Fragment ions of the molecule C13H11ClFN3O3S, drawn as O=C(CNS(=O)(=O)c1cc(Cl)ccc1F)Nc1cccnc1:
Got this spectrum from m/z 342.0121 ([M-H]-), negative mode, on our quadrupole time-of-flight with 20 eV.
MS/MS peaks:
342.012/100
322.006/23
267.000/20
294.011/19
174.963/17
258.044/12
203.038/9
148.052/6
207.964/5
190.958/4
230.049/3
